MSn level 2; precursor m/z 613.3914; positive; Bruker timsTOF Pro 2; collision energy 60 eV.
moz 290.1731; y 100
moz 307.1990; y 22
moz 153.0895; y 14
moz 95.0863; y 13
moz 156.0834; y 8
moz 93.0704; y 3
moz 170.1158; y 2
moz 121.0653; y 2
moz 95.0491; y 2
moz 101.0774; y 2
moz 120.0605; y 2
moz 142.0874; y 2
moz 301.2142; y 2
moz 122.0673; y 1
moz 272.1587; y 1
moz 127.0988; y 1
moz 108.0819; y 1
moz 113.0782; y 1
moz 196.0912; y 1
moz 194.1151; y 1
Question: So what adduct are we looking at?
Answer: [2M+H]+
Question: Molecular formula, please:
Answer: C15H25F3N2O
Question: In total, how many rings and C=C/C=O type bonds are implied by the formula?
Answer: 3
Question: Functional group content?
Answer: amide, primary amine, trifluoromethyl
Question: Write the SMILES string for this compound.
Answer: CCC(CC)(CNC(=O)C1CC2CC(N)C2C1)C(F)(F)F
